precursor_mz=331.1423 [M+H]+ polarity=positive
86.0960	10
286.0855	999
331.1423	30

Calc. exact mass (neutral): 330.1360. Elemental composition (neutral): C16H19ClN6. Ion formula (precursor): C16H20ClN6+. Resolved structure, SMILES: CN(C)CCCNc1ncnc2c1cnn2-c1ccc(Cl)cc1. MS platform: Orbitrap ID-X. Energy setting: NCE 30%.
